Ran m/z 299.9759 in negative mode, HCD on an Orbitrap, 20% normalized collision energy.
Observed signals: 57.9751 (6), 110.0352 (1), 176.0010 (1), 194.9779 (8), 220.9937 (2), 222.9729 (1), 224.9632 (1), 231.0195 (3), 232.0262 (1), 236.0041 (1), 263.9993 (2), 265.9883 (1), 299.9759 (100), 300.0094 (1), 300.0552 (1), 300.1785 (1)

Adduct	[M-H]-
Formula	C11H9Cl2N3OS
Smiles	c1cc(Cl)cc(Cl)c1CSc1nc(=O)c(C)n[nH]1
